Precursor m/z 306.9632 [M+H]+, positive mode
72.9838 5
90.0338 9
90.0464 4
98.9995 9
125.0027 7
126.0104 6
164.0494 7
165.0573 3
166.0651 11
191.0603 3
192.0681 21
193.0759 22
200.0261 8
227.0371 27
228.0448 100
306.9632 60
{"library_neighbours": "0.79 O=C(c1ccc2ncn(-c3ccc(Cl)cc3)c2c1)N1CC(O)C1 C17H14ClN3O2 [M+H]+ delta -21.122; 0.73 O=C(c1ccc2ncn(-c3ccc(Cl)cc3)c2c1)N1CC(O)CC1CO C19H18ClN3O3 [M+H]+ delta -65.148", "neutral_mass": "305.9559", "formula": "C13H8BrClN2", "precursor_ion": "C13H9BrClN2+", "smiles": "Clc1ccc2nc(-c3cccc(Br)c3)[nH]c2c1", "instrument": "Orbitrap ID-X, MSn scans merged into one pseudo-MS2", "collision_energy": "merged NCE 20/40/60"}
